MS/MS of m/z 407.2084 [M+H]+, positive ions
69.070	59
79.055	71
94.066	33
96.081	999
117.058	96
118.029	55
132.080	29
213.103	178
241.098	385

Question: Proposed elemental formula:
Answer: C23H26N4O3
Question: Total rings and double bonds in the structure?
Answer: 13
Question: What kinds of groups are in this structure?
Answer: amide; alcohol; benzene ring; pyridine; pyrimidine
Question: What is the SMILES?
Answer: O=C(NCC(CO)Cc1cccnc1)c1ccc2c(=O)n3c(nc2c1)CCCCC3
Question: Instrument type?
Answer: Bruker timsTOF Pro 2
Question: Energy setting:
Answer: 60 eV
Question: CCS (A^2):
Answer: 201.9
